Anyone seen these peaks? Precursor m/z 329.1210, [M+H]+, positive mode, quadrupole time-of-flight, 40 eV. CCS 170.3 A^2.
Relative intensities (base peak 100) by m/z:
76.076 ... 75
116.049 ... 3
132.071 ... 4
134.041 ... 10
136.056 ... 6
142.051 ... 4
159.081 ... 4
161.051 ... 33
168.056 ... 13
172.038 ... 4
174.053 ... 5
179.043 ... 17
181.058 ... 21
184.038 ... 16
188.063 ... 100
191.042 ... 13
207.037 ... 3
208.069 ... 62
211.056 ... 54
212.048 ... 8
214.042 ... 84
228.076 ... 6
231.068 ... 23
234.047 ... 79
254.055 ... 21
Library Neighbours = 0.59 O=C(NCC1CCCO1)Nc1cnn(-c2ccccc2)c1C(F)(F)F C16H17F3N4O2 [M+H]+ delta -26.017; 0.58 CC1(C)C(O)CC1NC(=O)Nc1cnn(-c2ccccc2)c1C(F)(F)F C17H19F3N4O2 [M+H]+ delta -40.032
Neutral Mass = 328.1147
Formula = C14H15F3N4O2
Smiles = CC(CO)NC(=O)Nc1cnn(-c2ccccc2)c1C(F)(F)F
